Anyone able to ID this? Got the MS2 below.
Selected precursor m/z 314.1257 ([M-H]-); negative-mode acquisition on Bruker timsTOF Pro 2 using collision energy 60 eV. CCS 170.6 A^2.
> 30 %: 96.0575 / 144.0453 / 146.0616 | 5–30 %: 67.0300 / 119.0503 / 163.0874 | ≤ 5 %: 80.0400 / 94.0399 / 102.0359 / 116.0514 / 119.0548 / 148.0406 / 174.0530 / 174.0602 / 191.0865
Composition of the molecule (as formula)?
C15H17N5O3
In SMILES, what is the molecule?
CC(NC(=O)NCc1cc[nH]n1)c1ccc2c(c1)NC(=O)CO2
